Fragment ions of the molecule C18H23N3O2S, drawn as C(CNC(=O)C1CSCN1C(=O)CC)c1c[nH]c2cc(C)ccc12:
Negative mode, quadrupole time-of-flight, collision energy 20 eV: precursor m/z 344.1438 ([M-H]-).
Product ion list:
m/z (Th)	RA
98.0609	0.058
116.0167	0.026
141.0675	0.096
173.1102	0.024
187.0552	0.027
199.0866	0.057
229.1350	0.410
242.1304	0.346
254.1298	0.072
259.0909	0.824
288.1178	0.700
298.1568	0.436
344.1436	1.000
CCS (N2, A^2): 175.9
